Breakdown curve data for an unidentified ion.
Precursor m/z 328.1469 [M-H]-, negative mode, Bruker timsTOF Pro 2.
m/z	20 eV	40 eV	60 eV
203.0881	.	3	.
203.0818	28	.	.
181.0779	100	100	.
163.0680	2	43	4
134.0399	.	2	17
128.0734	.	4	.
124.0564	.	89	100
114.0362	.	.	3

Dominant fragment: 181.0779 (C9H10FN2O-) at low energy, 124.0564 (C7H7FN-) at high energy.
1. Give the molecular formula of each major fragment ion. 203.0818 C11H11N2O2-; 181.0779 C9H10FN2O-; 163.0680 C9H8FN2-; 134.0399 C8H5FN-; 124.0564 C7H7FN-
2. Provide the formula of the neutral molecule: C18H20FN3O2
3. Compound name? N-(4-fluoro-2-methylphenyl)-2-({[(4-methylphenyl)methyl]carbamoyl}amino)acetamide
4. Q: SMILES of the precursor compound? N(CC(=O)Nc1ccc(F)cc1C)C(=O)NCc1ccc(C)cc1
